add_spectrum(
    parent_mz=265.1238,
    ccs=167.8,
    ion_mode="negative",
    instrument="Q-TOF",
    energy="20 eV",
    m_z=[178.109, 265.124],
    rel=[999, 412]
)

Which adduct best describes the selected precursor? [M-H]-. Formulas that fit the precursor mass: C11H18N6S (-1.1 ppm), C12H24Cl2N2 (-2.2 ppm), C15H19FO3 (-2.8 ppm); 17 CHNOPSFCl formulas within 10 ppm. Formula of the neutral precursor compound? C11H18N6S. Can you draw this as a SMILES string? CCc1nsc(NCc2nnc(C(C)C)n2C)n1.
